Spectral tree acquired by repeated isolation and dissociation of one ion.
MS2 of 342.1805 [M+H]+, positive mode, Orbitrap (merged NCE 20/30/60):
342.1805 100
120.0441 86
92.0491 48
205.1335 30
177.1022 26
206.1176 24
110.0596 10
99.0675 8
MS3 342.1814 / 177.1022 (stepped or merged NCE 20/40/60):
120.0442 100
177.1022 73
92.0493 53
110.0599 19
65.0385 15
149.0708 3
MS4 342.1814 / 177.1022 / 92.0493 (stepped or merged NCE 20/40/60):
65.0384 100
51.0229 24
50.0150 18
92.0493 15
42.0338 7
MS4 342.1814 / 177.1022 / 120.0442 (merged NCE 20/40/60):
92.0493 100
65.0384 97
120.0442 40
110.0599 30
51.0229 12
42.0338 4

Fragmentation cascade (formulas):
C19H24N3O3+, minus C9H11NO2 gives C10H13N2O+, minus C4H7NO gives C6H6N+
C19H24N3O3+, minus C9H11NO2 gives C10H13N2O+, minus C3H7N gives C7H6NO+
Q: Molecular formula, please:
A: C19H23N3O3
Q: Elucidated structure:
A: Cc1cccc(OCC(=O)NCCCNC(=O)c2ccc(C)nc2)c1
